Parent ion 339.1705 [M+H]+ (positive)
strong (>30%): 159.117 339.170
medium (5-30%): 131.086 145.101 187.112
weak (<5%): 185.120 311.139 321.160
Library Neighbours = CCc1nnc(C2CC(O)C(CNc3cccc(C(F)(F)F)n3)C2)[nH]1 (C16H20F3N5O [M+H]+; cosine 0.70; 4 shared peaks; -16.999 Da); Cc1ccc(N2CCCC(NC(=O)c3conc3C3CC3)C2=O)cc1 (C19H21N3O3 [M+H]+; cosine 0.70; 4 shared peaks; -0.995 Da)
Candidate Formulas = C20H22N2O3 (+0.5 ppm), C18H24F2N2S (+1.2 ppm), C12H26N4O5S (+2.5 ppm), C15H31ClN2S2 (+4.5 ppm), C18H19FN6 (-6.8 ppm); 45 CHNOPSFCl formulas within 10 ppm
Formula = C20H22N2O3
Smiles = c1(CNC(=O)C2(c3cc(C)cc(C)c3)CCC2)ccc([N+](=O)[O-])cc1
Instrument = Bruker timsTOF Pro 2
Collision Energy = 20 eV
Ccs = 189.4
